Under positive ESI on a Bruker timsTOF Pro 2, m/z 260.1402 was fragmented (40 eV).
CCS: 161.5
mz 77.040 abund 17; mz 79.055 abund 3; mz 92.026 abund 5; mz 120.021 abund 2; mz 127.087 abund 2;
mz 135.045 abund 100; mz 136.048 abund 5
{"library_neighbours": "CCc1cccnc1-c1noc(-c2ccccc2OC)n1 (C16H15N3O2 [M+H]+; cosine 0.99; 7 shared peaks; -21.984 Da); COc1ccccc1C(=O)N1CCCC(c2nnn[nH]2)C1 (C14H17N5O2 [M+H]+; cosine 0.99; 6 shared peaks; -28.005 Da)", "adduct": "[M+H]+", "formula": "C14H17N3O2", "fragments": "77.040 C6H5+", "smiles": "C1CC(c2noc(-c3ccccc3OC)n2)CCN1"}
